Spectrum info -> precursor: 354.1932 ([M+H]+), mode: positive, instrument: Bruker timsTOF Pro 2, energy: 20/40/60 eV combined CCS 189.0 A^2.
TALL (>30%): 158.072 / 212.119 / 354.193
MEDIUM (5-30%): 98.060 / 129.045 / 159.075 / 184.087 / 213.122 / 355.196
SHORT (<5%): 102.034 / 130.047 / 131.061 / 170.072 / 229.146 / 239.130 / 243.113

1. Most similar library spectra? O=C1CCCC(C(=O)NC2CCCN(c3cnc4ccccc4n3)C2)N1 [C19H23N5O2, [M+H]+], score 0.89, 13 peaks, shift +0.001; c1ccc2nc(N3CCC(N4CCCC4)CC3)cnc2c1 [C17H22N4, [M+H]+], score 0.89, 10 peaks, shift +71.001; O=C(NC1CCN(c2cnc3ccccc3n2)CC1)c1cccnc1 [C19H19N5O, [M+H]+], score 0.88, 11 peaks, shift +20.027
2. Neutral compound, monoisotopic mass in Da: 353.1852
3. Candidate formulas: C19H23N5O2 (+2.1 ppm), C15H31NO6S (-3.6 ppm), C16H29F2NO3S (+6.5 ppm), C12H28FN7S2 (+7.8 ppm); 34 CHNOPSFCl formulas within 10 ppm
4. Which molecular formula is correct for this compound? C19H23N5O2
5. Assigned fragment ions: 212.119 C13H14N3+, 158.072 C9H8N3+, 129.045 C8H5N2+
6. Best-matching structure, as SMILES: O=C1CCCC(C(=O)N2CCCC2CNc2cnc3ccccc3n2)N1
